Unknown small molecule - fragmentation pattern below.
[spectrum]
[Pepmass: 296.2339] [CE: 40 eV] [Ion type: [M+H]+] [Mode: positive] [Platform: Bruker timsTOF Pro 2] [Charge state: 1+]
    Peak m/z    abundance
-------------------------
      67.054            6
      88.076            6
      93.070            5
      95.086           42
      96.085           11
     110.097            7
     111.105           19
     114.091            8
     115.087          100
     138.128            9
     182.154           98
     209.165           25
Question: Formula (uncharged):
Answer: C16H29N3O2
Question: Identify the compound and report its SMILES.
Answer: CC(NC1CCN(C)C1=O)C1(N2CCOCC2)CCCC1
